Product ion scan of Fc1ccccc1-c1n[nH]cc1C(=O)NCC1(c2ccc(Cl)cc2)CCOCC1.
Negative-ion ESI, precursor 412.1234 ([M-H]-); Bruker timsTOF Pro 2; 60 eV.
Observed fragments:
HIGH (30-100%) at m/z 161.0523 [C9H6FN2-],168.0332,196.0516 [C11H6N3O-].
MID (5-30%) at m/z 132.0378,133.0452,140.0263,140.0375,141.0456 [C9H5N2-],160.0341,168.0565 [C10H6N3-],197.0591 [C13H9O2-].
LOW (0-5%) at m/z 114.0346 [C8H4N-].
CCS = 195.7
